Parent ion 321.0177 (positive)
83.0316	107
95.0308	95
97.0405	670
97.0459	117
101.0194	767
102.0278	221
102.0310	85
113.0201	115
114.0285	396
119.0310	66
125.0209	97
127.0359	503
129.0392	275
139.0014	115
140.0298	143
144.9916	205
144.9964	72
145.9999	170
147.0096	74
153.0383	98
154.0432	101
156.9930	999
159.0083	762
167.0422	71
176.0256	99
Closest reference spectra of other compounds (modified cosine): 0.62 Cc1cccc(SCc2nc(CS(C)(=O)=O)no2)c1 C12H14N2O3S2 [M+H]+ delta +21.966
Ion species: [M+H]+
Which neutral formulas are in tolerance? C11H10F2N2O3S2 (+1.0 ppm), C9H5ClN10S (-1.1 ppm), C7H11Cl2FN4O5 (+4.3 ppm); 101 CHNOPSFCl formulas within 10 ppm
Assigned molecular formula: C11H10F2N2O3S2
Translate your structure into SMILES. CS(=O)(=O)Cc1noc(CSc2ccc(F)c(F)c2)n1
Instrument: Bruker timsTOF Pro 2
CE: 60 eV
CCS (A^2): 161.0
